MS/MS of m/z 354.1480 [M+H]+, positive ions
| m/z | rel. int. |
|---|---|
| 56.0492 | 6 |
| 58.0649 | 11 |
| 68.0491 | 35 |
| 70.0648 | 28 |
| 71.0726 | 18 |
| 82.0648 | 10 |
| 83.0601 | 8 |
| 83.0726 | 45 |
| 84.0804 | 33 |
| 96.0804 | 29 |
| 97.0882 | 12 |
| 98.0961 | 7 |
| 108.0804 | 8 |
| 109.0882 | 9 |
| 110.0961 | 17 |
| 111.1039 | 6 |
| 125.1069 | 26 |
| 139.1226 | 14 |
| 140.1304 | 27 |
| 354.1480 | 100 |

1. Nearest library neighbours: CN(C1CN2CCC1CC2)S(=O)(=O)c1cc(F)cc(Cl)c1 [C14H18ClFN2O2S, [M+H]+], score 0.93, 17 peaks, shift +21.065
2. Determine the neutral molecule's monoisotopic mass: 353.1409
3. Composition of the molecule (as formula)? C16H23N3O4S
4. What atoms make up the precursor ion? C16H24N3O4S+
5. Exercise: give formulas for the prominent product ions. 96.0804 C6H10N+; 84.0804 C5H10N+; 83.0726 C5H9N+; 70.0648 C4H8N+; 68.0491 C4H6N+
6. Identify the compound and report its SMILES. Cc1cc([N+](=O)[O-])c(C)c(S(=O)(=O)N(C)C2CN3CCC2CC3)c1
7. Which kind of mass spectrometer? Orbitrap ID-X
8. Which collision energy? NCE 20/45/60 merged
